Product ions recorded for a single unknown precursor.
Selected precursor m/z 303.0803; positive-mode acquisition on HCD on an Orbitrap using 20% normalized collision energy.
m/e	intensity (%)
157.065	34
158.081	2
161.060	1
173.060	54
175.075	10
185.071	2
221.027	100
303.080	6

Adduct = [M+H]+
Formula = C15H14N2O3S
Smiles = COc1ccc(S(=O)(=O)n2cnc(C)c2)c2ccccc12
